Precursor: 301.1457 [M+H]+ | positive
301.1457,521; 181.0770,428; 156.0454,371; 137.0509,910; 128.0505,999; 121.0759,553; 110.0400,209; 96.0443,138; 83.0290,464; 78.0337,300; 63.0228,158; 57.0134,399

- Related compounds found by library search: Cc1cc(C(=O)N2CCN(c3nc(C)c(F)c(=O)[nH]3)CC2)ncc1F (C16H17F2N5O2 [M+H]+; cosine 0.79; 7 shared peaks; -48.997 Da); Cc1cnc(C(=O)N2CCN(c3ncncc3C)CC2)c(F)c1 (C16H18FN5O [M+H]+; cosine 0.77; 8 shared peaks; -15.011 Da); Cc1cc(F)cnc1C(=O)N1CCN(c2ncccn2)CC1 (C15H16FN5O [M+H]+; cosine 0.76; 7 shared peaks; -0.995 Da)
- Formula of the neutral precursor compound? C16H17FN4O
- What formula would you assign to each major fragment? 181.0770 C9H10FN2O+, 137.0509 C7H6FN2+, 121.0759 C7H9N2+
- SMILES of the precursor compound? Cc1nc(C(=O)N2CCN(c3ccccn3)CC2)ccc1F
- Instrument: Orbitrap ID-X, MSn scans merged into one pseudo-MS2
- CE: NCE 20/40/45/60 merged
